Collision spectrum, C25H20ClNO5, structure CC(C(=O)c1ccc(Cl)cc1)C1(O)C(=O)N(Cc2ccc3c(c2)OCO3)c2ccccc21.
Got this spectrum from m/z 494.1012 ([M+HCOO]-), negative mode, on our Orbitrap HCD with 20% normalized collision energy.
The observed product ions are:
strong (>30%): 44.9976 [CHO2-] 167.0259
medium (5-30%): 292.0970 [C18H14NO3-]
